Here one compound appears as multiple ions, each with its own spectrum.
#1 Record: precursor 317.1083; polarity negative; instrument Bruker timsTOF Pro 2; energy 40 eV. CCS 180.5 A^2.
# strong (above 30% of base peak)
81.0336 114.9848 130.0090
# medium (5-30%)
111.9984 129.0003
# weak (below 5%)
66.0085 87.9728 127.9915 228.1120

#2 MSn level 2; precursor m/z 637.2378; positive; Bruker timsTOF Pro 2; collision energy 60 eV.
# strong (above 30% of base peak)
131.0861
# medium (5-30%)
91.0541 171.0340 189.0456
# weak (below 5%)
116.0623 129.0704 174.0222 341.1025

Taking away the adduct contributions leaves 318.1156 from 317.1083 as [M-H]-, 318.1153 from 637.2378 as [2M+H]+.
- Best-fit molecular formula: C15H18N4O2S
- Can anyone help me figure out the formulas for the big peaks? from the [2M+H]+ precursor, 171.0340 C5H7N4OS+, 131.0861 C10H11+, 129.0704 C10H9+, 91.0541 C7H7+
- Putative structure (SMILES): CS(=O)c1nncn1CC(=O)NC(c1ccccc1)C1CC1
